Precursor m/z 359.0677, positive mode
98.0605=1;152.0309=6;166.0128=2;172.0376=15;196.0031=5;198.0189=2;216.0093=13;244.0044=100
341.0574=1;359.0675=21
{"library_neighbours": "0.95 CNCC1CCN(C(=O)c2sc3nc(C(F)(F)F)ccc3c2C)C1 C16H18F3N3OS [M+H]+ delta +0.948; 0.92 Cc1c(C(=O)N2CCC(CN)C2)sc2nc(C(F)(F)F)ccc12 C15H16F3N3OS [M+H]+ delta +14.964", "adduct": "[M+H]+", "candidate_formulas": "C15H13F3N2O3S (+1.5 ppm), C11H12FN6O5P (+3.7 ppm), C8H18Cl2F2N4O5 (-5.0 ppm); 152 CHNOPSFCl formulas within 10 ppm", "formula": "C15H13F3N2O3S", "precursor_ion": "C15H14F3N2O3S+", "fragments": "244.0044 C10H5F3NOS+", "rdbe": "9", "smiles": "Cc1c(C(=O)N2CCC(C(=O)O)C2)sc2nc(C(F)(F)F)ccc12", "instrument": "Bruker timsTOF Pro 2", "collision_energy": "20/40/60 eV combined", "ccs": "178.4"}
